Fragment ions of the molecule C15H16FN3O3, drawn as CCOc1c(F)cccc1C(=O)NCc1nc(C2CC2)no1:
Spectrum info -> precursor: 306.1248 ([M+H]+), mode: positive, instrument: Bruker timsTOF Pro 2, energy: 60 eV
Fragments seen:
peak 83.0293 / 100
peak 139.0196 / 85
peak 111.0244 / 40
peak 91.0543 / 9
peak 149.0401 / 7
peak 109.0454 / 6
peak 101.0387 / 3
CCS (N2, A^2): 168.7
